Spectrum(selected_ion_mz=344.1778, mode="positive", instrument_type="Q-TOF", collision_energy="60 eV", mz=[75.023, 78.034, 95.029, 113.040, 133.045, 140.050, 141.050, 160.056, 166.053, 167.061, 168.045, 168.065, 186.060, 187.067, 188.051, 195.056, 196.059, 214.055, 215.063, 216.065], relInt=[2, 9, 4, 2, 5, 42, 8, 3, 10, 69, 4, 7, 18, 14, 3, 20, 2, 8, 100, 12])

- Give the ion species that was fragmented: [M+H]+
- Based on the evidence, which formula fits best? C19H22FN3O2
- Which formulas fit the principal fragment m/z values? 215.063 C12H8FN2O+, 187.067 C11H8FN2+, 186.060 C11H7FN2+
- Which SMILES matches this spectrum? CC1CN(C(=O)c2cccnc2Nc2ccccc2F)CC(C)(C)O1
